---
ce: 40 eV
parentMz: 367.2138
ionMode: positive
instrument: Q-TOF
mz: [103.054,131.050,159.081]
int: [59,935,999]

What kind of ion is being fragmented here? [M+H]+. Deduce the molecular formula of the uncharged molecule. C21H26N4O2. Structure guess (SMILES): COc1ccnc(NC2CCN(C(=O)c3ccc(C4CCC4)cc3)CC2)n1.
